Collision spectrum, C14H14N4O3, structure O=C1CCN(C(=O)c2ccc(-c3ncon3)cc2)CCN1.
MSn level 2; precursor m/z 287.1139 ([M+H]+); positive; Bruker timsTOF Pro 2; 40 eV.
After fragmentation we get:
173.0353; 100 [C9H5N2O2+]
90.0350; 29 [C6H4N+]
117.0456; 26 [C7H5N2+]
145.0403; 19 [C8H5N2O+]
216.0783; 7 [C11H10N3O2+]
118.0296; 4 [C7H4NO+]
97.0771; 2 [C5H9N2+]
Collision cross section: 168.3
